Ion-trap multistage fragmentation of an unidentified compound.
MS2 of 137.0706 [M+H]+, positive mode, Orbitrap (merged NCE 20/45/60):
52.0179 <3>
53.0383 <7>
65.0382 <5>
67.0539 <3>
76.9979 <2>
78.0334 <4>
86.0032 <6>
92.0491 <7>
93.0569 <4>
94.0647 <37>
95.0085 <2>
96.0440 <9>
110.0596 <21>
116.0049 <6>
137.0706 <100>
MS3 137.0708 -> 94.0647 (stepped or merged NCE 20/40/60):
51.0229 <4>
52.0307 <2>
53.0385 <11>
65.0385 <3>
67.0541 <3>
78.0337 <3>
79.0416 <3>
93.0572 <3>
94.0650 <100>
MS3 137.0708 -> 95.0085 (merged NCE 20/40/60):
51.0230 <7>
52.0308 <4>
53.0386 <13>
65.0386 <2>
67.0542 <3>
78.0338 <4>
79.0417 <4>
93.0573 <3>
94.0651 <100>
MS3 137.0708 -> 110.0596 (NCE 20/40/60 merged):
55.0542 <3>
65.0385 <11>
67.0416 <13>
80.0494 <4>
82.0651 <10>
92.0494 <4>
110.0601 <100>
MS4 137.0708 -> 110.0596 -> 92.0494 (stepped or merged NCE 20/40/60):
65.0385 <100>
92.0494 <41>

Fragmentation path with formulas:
C7H9N2O+ -(CHNO)-> C6H8N+
C7H9N2O+ -(CHN)-> C6H8NO+ -(H2O)-> C6H6N+
- State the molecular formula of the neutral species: C7H8N2O
- Annotated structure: Cc1ccc(C(N)=O)cn1
- Name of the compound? 6-Methylnicotinamide
